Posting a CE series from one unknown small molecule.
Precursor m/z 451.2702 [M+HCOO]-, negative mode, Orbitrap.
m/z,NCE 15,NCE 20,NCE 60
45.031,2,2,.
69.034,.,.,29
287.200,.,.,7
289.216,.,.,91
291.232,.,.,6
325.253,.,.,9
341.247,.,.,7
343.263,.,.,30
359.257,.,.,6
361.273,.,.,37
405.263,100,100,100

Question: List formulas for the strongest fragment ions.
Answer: 405.263 C24H37O5-, 361.273 C23H37O3-, 343.263 C23H35O2-, 289.216 C19H29O2-, 69.034 C4H5O-
Question: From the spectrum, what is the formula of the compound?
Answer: C24H38O5
Question: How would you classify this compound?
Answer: Steroids and steroid derivatives / Bile acids, alcohols and derivatives
Question: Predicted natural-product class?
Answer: Terpenoids / Steroids
Question: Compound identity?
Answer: 7 alpha,12alpha-Dihydroxy-3-ketocholanic acid
Question: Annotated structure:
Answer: C12CCC(C(C)CCC(=O)O)C1(C)C(O)CC1C2C(O)CC2CC(=O)CCC21C
Question: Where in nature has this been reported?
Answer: Pimelobacter simplex
